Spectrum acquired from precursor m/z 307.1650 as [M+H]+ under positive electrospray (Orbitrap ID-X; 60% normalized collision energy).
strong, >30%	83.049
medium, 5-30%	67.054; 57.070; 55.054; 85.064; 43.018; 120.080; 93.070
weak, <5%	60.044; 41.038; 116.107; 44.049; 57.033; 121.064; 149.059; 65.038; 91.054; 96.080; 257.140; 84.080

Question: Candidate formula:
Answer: C16H22N2O4
Question: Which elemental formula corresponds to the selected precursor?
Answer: C16H23N2O4+
Question: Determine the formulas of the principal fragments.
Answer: 83.049 C5H7O+; 67.054 C5H7+; 57.070 C4H9+
Question: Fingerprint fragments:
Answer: 57.070 = butyl cation
Question: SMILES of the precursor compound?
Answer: Cc1cccc(C(NC(=O)N(C)C2CCOCC2)C(=O)O)c1
